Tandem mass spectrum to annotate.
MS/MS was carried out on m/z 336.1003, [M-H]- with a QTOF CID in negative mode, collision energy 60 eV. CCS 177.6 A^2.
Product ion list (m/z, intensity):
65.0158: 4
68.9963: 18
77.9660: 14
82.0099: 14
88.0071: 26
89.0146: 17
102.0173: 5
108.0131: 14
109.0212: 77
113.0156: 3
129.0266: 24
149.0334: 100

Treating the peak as [M-H]- leaves a neutral of 336.1003 + 1.0073 = 337.1076 Da.
Mass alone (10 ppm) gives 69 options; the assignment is C13H18F3N3O2S, error +1.2 ppm, RDBE 5.
Peak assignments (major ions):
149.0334 C5H4F3N2-, loss of C8H13NO2S
129.0266 C5H3F2N2-, loss of C8H14FNO2S
109.0212 C5H2FN2-, loss of C8H15F2NO2S
108.0131 C2H6NO2S-, loss of C11H11F3N2
77.9660 NO2S-, loss of C13H17F3N2
68.9963 CF3-, loss of C12H17N3O2S
Which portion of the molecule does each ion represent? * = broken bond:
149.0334 *c1cnn(CC(F)(F)F)c1
108.0131 *CCNS(*)(=O)=O
77.9660 *NS(*)(=O)=O
68.9963 *C(F)(F)F
The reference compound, C(F)(F)(F)Cn1cc(S(=O)(=O)NCCC2=CCCCC2)cn1, has the formula C13H18F3N3O2S.
